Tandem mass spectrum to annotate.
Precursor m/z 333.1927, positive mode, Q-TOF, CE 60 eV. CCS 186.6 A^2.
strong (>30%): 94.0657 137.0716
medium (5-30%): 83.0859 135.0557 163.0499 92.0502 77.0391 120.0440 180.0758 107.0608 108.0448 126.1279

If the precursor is [M+H]+, then M = 333.1927 - 1.0073 = 332.1854 Da.
Of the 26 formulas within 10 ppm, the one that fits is C17H24N4O3 (+1.8 ppm, RDBE 8).
Product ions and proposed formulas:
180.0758 C8H10N3O2+, loss of C9H15NO
163.0499 C8H7N2O2+, loss of C9H18N2O
137.0716 C7H9N2O+, loss of C10H16N2O2
135.0557 C7H7N2O+, loss of C10H18N2O2
120.0440 C7H6NO+, loss of C10H19N3O2
94.0657 C6H8N+, loss of C11H17N3O3
92.0502 C6H6N+, loss of C11H19N3O3
83.0859 C6H11+, loss of C11H14N4O3
77.0391 C6H5+, loss of C11H20N4O3; phenyl
Substructures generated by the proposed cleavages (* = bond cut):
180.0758 *Nc1cc(C(N)=O)cc(C(N)=O)c1
163.0499 *c1cc(C(N)=O)cc(C(N)=O)c1
94.0657 *N(*)C1CCCCC1
83.0859 *C1CCCCC1
Our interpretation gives 5-{2-[cyclohexyl(methyl)amino]acetamido}benzene-1,3-dicarboxamide (C17H24N4O3): CN(CC(=O)Nc1cc(C(N)=O)cc(C(N)=O)c1)C1CCCCC1
